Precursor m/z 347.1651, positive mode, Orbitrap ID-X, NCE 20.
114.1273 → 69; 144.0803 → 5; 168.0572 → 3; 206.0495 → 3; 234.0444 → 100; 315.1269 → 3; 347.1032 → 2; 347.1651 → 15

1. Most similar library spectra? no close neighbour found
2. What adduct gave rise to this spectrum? [M+H]+
3. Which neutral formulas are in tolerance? C18H25F3OS (0.0 ppm), C16H22N6OS (+0.7 ppm), C15H27ClN4OS (-4.6 ppm); 30 CHNOPSFCl formulas within 5 ppm
4. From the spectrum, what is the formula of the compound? C16H22N6OS
5. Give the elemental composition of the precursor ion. C16H23N6OS+
6. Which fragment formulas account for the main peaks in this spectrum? 234.0444 C9H8N5OS+; 206.0495 C8H8N5S+; 114.1273 C7H16N+
7. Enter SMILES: N(C)(C1CCCCC1)C(c1cnn(C)c1)c1sc2ncnn2c1O
